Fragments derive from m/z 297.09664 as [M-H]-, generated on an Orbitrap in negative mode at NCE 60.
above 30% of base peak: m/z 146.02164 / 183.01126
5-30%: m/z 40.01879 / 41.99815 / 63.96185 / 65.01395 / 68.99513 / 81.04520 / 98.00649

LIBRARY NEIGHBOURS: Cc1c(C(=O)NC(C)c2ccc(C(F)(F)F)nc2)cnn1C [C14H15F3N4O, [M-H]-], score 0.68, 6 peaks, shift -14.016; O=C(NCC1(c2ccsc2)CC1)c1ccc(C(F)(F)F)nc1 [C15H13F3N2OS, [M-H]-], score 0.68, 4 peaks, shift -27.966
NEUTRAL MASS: 298.1041
FORMULA: C13H13F3N4O
PRECURSOR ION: C13H12F3N4O-
FRAGMENTS: 146.02164 C6H3F3N-; 81.04520 C4H5N2-; 68.99513 CF3-; 65.01395 C3HN2-; 40.01879 C2H2N-
DIAGNOSTIC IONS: 41.99815 = cyanate
SMILES: Cc1cc(C(=O)NC(C)c2ccc(C(F)(F)F)nc2)n[nH]1
